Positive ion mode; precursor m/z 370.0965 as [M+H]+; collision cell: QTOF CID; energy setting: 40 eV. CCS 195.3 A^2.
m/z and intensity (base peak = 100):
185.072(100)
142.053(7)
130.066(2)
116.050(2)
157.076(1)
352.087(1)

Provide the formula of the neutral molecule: C19H16ClN3O3. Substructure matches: ester; amide; methoxy; benzene ring; pyrazole; aryl chloride. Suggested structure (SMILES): Clc1cc(NC(=O)c2cc(C)n(-c3ccccc3)n2)ccc1C(=O)OC. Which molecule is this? methyl 2-chloro-4-(5-methyl-1-phenyl-1H-pyrazole-3-amido)benzoate.
